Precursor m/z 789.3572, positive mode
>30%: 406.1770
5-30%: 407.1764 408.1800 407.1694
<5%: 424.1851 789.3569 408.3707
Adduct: [2M+Na]+
Formula: C21H25N3O4
Precursor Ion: C42H50N6NaO8+
Rdbe: 11
Instrument: Bruker timsTOF Pro 2
Collision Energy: stepped 20/40/60 eV
Ccs: 271.9
